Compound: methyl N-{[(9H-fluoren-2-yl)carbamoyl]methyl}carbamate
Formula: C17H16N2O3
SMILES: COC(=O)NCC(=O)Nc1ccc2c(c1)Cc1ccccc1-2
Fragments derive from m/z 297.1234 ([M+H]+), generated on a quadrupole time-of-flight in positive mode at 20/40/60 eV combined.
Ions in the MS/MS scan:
Peak m/z  RA  assignment
88.0401  1.00  C3H6NO2+
182.0971  0.88  C13H12N+
165.0703  0.42  C13H9+
116.0347  0.22  C4H6NO3+
181.0880  0.17
192.0815  0.13  C14H10N+
180.0808  0.10  C13H10N+
